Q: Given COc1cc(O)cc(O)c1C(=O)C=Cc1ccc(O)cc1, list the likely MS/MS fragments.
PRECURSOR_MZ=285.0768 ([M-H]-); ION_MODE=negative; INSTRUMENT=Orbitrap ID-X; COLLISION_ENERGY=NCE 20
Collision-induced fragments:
119.050 12 | 165.018 28 | 183.029 3 | 270.052 4 | 285.076 100
